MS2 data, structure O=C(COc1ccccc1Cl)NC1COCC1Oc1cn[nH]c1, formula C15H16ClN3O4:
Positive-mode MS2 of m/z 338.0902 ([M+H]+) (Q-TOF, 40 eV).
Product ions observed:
141.0111; 100.0 / 135.0559; 28.1 / 121.0400; 18.4 / 113.0161; 42.5 / 111.0004; 20.9 / 110.0481; 17.0 / 107.0609; 38.6 / 97.0403; 27.4
CCS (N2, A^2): 171.2
